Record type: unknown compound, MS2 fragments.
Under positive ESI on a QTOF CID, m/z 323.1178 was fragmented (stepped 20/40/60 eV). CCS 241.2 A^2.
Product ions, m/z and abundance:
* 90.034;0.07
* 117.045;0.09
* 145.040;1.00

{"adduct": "[M+H]+", "precursor_ion": "C14H19N4O3S+", "fragments": "145.040 C8H5N2O+, 117.045 C7H5N2+", "formula": "C14H18N4O3S", "rdbe": "8", "groups": "amide; sulfonamide; pyridine; pyrrolidine; pyrazole", "smiles": "CCNS(=O)(=O)C1CCN(C(=O)c2cnn3ccccc23)C1"}
